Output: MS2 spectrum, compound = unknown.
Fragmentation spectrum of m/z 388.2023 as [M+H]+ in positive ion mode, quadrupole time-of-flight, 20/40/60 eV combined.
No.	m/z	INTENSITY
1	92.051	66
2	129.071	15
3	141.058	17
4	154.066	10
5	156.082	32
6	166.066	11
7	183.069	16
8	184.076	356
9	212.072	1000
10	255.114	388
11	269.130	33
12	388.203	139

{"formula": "C24H25N3O2", "smiles": "Cc1ccnc(Oc2ccc(C(=O)N3CCN(C)CC3c3ccccc3)cc2)c1", "name": "4-methyl-1-{4-[(4-methylpyridin-2-yl)oxy]benzoyl}-2-phenylpiperazine"}
